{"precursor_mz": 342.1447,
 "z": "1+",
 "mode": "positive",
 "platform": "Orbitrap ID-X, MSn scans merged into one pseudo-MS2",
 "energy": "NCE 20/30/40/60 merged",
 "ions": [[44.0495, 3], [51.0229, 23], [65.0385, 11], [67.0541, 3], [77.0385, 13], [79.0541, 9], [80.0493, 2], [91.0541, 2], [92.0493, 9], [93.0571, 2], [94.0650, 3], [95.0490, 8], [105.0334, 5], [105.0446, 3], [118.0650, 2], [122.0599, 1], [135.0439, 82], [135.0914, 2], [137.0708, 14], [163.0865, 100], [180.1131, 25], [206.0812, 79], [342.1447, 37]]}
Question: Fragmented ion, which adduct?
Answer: [M+H]+
Question: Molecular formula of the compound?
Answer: C18H19N3O4
Question: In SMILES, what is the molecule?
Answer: O=C(Cc1ccc2c(c1)OCO2)NCCn1nc2c(cc1=O)CCC2
